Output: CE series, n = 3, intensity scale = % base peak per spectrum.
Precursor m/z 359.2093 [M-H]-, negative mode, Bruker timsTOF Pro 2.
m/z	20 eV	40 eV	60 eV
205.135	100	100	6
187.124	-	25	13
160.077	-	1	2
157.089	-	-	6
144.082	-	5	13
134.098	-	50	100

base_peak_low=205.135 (C12H17N2O-); base_peak_high=134.098 (C9H12N-)
1. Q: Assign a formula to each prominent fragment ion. 205.135 C12H17N2O-; 187.124 C12H15N2-; 144.082 C10H10N-; 134.098 C9H12N-
2. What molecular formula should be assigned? C19H28N4O3
3. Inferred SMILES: Cc1cc(C)c(NC(=O)CN(C)C(=O)NC2CCCCNC2=O)c(C)c1
